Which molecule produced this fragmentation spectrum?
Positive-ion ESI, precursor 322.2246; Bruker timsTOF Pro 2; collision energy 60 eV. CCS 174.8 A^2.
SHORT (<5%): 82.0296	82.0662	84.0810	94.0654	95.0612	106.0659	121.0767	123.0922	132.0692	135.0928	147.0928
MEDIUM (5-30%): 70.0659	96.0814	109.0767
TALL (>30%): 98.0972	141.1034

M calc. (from [M+H]+): 322.2246 - 1.0073 = 321.2173 Da
Of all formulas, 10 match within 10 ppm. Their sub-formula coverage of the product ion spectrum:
C13H28FN5O3 -0.9 ppm, 86%
C14H32N3O3P -2.5 ppm, 86%
C16H27N5O2 +2.6 ppm, 100%
C13H31N5O2S -7.9 ppm, 85%
C21H27N3 -9.9 ppm, 82%
Taking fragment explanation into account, C16H27N5O2 ranks highest (+2.6 ppm; RDBE 6).
Reading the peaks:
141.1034 C7H13N2O+, loss of C9H15N3O
121.0767 C7H9N2+, loss of C9H19N3O2
109.0767 C6H9N2+, loss of C10H19N3O2
98.0972 C6H12N+, loss of C10H16N4O2
96.0814 C6H10N+, loss of C10H18N4O2
84.0810 C5H10N+, loss of C11H18N4O2
82.0662 C5H8N+, loss of C11H20N4O2
70.0659 C4H8N+, loss of C12H20N4O2; pyrrolinium (proline/pyrrolidine immonium)
The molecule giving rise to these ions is Cc1c(C2OCCC2NC(=O)NCC2CCCN2C)cnn1C (C16H27N5O2).
